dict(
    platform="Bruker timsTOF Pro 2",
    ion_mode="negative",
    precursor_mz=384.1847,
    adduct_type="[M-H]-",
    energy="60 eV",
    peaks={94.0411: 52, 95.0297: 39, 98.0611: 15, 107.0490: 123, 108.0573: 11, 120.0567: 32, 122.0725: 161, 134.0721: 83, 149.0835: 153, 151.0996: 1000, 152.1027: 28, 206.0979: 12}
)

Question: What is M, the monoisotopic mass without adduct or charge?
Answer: 385.1914
Question: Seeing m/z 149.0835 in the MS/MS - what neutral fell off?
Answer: C13H14FNO2
Question: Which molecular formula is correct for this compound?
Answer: C20H24FN5O2
Question: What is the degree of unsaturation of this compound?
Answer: 11
Question: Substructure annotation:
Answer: amide; benzene ring; piperidine; aryl fluoride
Question: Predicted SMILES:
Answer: O=C(c1ccc(F)cc1)N1CCCC(C(=O)N2CCC(c3nnc[nH]3)CC2)C1
Question: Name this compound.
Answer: 1-[1-(4-fluorobenzoyl)piperidine-3-carbonyl]-4-(4H-1,2,4-triazol-3-yl)piperidine
